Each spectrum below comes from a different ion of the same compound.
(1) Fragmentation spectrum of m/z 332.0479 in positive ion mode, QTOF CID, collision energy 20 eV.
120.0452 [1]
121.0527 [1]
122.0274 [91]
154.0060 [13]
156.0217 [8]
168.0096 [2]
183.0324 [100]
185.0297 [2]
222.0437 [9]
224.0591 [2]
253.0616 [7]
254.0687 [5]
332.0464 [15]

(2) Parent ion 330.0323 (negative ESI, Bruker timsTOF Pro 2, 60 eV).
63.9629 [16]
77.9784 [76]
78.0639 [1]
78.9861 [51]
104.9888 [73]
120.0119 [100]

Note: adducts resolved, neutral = 331.0406 from 332.0479 as [M+H]+; 331.0396 from 330.0323 as [M-H]-.
Which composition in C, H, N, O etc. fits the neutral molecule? C12H14ClN3O4S. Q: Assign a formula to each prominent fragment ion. from the [M-H]- precursor, 120.0119 C3H6NO2S-, 104.9888 C2H3NO2S-, 78.9861 CH3O2S-, 77.9784 CH2O2S-, 63.9629 O2S-. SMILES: COc1c(Cl)cccc1-c1noc(C(C)NS(C)(=O)=O)n1.
